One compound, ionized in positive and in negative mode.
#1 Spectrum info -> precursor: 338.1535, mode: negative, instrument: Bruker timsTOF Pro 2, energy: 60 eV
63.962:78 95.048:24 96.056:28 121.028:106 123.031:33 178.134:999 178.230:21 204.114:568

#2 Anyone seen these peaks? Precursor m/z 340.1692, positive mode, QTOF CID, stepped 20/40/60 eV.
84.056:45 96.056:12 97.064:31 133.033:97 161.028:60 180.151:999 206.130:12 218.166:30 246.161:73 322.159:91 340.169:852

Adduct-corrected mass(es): 339.1608 from 338.1535 as [M-H]-; 339.1619 from 340.1692 as [M+H]+.
Q: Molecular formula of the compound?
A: C16H25N3O3S
Q: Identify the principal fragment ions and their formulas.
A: from the [M-H]- precursor, 204.114 C11H14N3O-; 178.134 C10H16N3-; 63.962 O2S-
Q: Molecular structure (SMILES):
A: C1CCCC(Cc2cc(NC(=O)CC3CCS(=O)(=O)C3)[nH]n2)C1
